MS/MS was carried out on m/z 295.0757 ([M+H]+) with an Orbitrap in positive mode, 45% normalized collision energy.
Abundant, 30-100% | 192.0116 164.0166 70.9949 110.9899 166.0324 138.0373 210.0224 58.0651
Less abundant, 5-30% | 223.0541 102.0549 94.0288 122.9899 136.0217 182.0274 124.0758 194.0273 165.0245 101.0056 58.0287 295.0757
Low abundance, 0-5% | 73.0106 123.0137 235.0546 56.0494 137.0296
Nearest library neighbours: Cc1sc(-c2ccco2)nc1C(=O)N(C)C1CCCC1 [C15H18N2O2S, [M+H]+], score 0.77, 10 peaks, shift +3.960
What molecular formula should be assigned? C13H14N2O4S
PRECURSOR_FORMULA: C13H15N2O4S+
Peak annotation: 192.0116 C9H6NO2S+; 164.0166 C8H6NOS+; 110.9899 C5H3OS+
Which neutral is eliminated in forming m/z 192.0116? C4H9NO2
Best-matching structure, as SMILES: Cc1sc(-c2ccco2)nc1C(=O)N(C)C(C)C(=O)O
